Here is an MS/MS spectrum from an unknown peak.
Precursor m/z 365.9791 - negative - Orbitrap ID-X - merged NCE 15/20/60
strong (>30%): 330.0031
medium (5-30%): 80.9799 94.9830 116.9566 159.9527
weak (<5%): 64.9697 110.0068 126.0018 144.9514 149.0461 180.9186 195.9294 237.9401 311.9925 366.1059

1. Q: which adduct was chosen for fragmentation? [M+Cl]-
2. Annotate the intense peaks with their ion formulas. 330.0031 C13H13ClNO3S2-, 116.9566 C4H2ClS-, 80.9799 C4HS-
3. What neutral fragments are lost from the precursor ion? ClH (hydrogen chloride) to 330.0031
4. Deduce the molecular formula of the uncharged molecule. C13H14ClNO3S2
5. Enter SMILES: O=S(=O)(NCC(O)Cc1ccccc1)c1ccc(Cl)s1
